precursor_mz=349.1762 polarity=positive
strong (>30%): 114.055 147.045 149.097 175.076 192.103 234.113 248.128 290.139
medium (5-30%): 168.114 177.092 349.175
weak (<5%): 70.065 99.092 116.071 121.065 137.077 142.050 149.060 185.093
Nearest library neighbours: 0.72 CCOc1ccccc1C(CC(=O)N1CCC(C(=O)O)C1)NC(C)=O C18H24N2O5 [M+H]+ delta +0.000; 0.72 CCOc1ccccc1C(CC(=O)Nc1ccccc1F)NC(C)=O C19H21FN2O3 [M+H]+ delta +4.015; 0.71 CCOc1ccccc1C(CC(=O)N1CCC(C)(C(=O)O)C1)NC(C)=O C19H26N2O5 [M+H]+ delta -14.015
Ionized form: [M+H]+
Neutral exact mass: 348.1685
Q: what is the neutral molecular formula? C18H24N2O5
What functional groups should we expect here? carboxylic acid; amide; benzene ring; pyrrolidine
Give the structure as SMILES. CCOc1ccccc1C(CC(=O)N1CCCC1C(=O)O)NC(C)=O
MS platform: Bruker timsTOF Pro 2
Collision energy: 20 eV
CCS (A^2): 181.8
